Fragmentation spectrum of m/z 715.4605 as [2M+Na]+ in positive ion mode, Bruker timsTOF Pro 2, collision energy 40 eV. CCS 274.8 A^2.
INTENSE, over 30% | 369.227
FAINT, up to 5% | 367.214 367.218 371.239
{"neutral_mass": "346.2369", "formula": "C19H30N4O2"}
